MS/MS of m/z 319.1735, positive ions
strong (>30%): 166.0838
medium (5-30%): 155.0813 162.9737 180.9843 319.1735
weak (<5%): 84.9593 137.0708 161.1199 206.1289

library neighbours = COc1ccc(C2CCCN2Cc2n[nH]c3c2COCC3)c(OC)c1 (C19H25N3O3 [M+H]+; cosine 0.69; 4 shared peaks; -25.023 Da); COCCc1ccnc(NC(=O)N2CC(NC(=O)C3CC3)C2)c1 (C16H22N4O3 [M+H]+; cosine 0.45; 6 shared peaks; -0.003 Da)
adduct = [M+H]+
formula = C14H21F3N4O
groups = amide, tertiary amine, piperidine, pyrazole, trifluoromethyl
smiles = n1(C(C)C)ccc(C(=O)NC2CCCN(CC(F)(F)F)C2)n1
instrument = Orbitrap ID-X
collision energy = 30% (normalized)
